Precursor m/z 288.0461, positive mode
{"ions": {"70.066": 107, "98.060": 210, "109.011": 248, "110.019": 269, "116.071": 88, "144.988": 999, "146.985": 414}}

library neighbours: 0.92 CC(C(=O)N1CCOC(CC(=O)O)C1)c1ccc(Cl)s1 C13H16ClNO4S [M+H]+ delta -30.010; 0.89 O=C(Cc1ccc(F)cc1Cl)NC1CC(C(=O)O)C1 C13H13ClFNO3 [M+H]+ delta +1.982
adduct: [M+H]+
formula: C12H14ClNO3S
fragments: 144.988 C6H6ClS+, 110.019 C6H6S+, 109.011 C6H5S+, 98.060 C5H8NO+, 70.066 C4H8N+
smiles: C(C)(C(=O)N1CCC(C(=O)O)C1)c1ccc(Cl)s1
instrument: Bruker timsTOF Pro 2
collision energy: 40 eV
ccs: 160.7
